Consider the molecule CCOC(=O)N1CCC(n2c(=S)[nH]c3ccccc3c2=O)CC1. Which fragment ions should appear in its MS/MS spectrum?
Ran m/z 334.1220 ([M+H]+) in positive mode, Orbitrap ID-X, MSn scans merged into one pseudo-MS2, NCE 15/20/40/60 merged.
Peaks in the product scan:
m/z (Th):
41.0386, 56.0494, 65.0385, 67.0541, 84.0806, 90.0337, 110.0599, 128.0703, 134.0057, 156.1016, 162.0007, 179.0273, 245.0742, 288.0800, 334.1187
Abundance:
56, 80, 77, 663, 251, 43, 34, 94, 76, 106, 265, 239, 44, 999, 70
annotation:
C3H5+, C3H6N+, C5H5+, C5H7+, C5H10N+, C6H4N+, C6H8NO+, C6H10NO2+, -, C8H14NO2+, C8H4NOS+, C8H7N2OS+, C13H13N2OS+, C14H14N3O2S+, -
